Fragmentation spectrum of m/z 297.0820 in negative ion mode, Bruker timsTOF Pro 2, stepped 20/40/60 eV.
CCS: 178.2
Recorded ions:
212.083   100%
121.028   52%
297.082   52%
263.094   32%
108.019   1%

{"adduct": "[M-H]-", "formula": "C15H14N4OS", "precursor_ion": "C15H13N4OS-", "fragments": "212.083 C12H10N3O-; 121.028 C5H3N3O-", "name": "N-[3-(2-phenylethyl)-1H-pyrazol-5-yl]-1,3-thiazole-4-carboxamide", "smiles": "O=C(Nc1cc(CCc2ccccc2)n[nH]1)c1cscn1"}
